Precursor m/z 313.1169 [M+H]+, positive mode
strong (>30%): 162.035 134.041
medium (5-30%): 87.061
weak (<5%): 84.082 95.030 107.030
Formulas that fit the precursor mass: C15H15F3N2O2 (+3.4 ppm), C20H18ClF (+4.9 ppm), C11H22Cl2N4O2 (-7.6 ppm); 53 CHNOPSFCl formulas within 10 ppm. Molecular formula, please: C15H15F3N2O2. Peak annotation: 162.035 C9H5FNO+; 134.041 C8H5FN+; 87.061 C5H8F+. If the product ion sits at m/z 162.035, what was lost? C6H11F2NO. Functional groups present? amide, benzene ring, aryl fluoride. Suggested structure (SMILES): o1nc(-c2ccc(F)cc2)cc1C(=O)NC(C)(C)C(C)(F)F. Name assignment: N-(3,3-difluoro-2-methylbutan-2-yl)-3-(4-fluorophenyl)-1,2-oxazole-5-carboxamide. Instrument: Bruker timsTOF Pro 2. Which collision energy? 40 eV. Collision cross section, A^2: 172.2.
